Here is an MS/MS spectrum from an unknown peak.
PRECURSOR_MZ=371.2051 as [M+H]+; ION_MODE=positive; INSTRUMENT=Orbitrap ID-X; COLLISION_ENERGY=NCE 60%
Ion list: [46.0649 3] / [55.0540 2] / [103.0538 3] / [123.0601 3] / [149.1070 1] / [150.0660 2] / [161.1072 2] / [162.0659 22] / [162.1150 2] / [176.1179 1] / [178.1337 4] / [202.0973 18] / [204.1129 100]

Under [M+H]+, neutral M equals 371.2051 - 1.0073 = 370.1978 Da.
28 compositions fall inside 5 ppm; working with C18H25F3N4O (-0.6 ppm; RDBE 7).
Fragment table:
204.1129 C11H14N3O+, loss of C7H12F3N
202.0973 C11H12N3O+, loss of C7H14F3N
178.1337 C10H16N3+, loss of C8H10F3NO
162.0659 C8H8N3O+, loss of C10H18F3N
Record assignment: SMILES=C1CCN(c2cc(CNC(=O)NC3CCC(C(F)(F)F)CC3)ccn2)C1; formula=C18H25F3N4O
